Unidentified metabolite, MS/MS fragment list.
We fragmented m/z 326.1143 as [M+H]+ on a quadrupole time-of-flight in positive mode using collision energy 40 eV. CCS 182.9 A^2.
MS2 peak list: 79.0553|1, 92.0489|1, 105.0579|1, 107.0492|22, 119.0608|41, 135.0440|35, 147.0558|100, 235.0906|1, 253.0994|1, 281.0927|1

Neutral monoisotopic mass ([M+H]+): 326.1143 - 1.0073 = 325.1070 Da
Even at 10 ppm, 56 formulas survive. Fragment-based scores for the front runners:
C10H15N9O2S +0.3 ppm, 100%
C17H15N3O4 +2.4 ppm, 99%
C15H20NO5P -2.7 ppm, 100%
C16H20ClNO4 -3.3 ppm, 100%
C13H19F3NO3P +4.8 ppm, 100%
Tied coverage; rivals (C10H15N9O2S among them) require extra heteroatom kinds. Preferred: C17H15N3O4, +2.4 ppm, RDBE 12.
Fragment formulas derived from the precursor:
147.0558 C8H7N2O+, loss of C9H9NO3
135.0440 C8H7O2+, loss of C9H9N3O2
119.0608 C7H7N2+, loss of C10H9NO4
107.0492 C7H7O+, loss of C10H9N3O3
Spectrum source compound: O=C(Cn1c(=O)[nH]c2ccccc21)NCc1ccc(C(=O)O)cc1, C17H15N3O4.
